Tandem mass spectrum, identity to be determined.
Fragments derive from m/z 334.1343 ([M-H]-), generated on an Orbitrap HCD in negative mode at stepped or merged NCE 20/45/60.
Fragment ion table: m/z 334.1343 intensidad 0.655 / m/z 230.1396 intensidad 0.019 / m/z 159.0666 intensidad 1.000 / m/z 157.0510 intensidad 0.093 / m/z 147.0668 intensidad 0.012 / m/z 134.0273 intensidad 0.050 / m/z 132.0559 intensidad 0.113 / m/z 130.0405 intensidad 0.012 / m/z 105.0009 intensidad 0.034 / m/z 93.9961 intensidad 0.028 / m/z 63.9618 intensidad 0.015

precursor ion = C15H20N5O2S-
fragments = 159.0666 C8H7N4-; 157.0510 C8H5N4-; 134.0273 C4H8NO2S-; 132.0559 C7H6N3-; 105.0009 C3H5O2S-
formula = C15H21N5O2S
smiles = Cc1cc2ncnc(N3CC(CN(C)S(=O)(=O)C4CC4)C3)c2[nH]1
